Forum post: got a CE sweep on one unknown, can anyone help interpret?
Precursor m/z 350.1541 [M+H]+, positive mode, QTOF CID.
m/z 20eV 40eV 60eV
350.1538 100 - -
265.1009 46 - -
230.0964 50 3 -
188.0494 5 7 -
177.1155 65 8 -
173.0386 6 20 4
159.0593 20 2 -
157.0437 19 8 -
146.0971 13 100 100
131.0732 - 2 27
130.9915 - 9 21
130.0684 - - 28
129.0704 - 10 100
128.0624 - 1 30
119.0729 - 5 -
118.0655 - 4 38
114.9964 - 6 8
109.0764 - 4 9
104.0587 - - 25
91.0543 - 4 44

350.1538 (C17H24N3O3S+) is most intense at low collision energy but is overtaken by 129.0704 (C10H9+) at high collision energy.
Label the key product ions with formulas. 177.1155 C11H15NO+; 157.0437 C6H9N2OS+; 146.0971 C10H12N+; 131.0732 C9H9N+; 130.9915 C3H3N2O2S+; 129.0704 C10H9+; 128.0624 C10H8+; 118.0655 C8H8N+. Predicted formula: C17H23N3O3S. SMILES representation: CC1COC(c2ccccc2)CN1S(=O)(=O)c1cn(C(C)C)cn1.
